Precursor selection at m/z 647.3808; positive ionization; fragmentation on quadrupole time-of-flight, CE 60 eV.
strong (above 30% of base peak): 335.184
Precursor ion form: [2M+Na]+. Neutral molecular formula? C18H24N4O.
